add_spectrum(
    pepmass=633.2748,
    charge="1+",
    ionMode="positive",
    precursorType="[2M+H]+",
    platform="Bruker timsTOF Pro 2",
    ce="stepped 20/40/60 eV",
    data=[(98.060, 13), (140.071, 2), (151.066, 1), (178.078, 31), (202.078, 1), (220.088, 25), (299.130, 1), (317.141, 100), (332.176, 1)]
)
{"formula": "C16H17FN4O2", "precursor_ion": "C32H35F2N8O4+", "rdbe": "10", "groups": "amide; lactam; benzene ring; pyrazole; aryl fluoride", "smiles": "O=C(CC1CCCC(=O)N1)Nc1cnn(-c2ccccc2F)c1"}
